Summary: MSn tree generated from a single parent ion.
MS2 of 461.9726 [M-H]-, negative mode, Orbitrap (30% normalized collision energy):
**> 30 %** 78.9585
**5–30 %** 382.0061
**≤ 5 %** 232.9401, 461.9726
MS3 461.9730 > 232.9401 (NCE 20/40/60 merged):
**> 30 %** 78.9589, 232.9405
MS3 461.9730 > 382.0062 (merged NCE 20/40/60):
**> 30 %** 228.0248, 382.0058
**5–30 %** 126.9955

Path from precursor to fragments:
C15H8ClF6NO5P- -(CHClO2)-> C14H7F6NO3P-
Suggest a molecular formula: C15H9ClF6NO5P. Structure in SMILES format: c1(C(=O)Nc2cc(C(F)(F)F)cc(C(F)(F)F)c2)cc(Cl)ccc1OP(=O)(O)O.
